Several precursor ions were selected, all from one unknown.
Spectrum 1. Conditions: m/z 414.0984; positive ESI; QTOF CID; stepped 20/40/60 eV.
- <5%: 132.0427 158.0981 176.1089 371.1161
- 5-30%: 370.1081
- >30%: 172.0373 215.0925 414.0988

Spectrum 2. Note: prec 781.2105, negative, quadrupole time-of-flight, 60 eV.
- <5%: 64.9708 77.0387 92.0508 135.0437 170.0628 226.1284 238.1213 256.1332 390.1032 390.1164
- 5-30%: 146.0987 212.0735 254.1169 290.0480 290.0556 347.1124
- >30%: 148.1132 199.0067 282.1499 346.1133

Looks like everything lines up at 391.1092 from 414.0984 as [M+Na]+, 391.1089 from 781.2105 as [2M-H]- neutral.
What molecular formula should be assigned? C19H21NO6S. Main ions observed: from the [M+Na]+ precursor, 370.1081 C18H21NNaO4S+, 172.0373 C8H7NNaO2+. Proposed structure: CCCCN(c1ccccc1C(=O)O)S(=O)(=O)c1ccc2c(c1)OCCO2.
